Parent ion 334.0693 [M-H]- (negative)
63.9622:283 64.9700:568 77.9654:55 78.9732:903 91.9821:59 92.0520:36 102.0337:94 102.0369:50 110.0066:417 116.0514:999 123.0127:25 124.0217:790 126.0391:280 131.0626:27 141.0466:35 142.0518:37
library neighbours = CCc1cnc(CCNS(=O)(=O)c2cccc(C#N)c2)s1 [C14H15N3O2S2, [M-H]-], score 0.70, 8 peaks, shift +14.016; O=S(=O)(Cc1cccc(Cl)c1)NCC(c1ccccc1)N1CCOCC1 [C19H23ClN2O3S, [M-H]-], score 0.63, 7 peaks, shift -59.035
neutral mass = 335.0762
formula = C15H17N3O2S2
fragments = 124.0217 C6H6NS-; 116.0514 C8H6N-; 110.0066 C5H4NS-; 78.9732 HNO2S-; 64.9700 HO2S-
groups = nitrile, sulfonamide, benzene ring, thiazole
smiles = CCc1cnc(CCNS(=O)(=O)Cc2cccc(C#N)c2)s1
name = 1-(3-cyanophenyl)-N-[2-(5-ethyl-1,3-thiazol-2-yl)ethyl]methanesulfonamide
instrument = Bruker timsTOF Pro 2
collision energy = 60 eV
ccs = 178.6
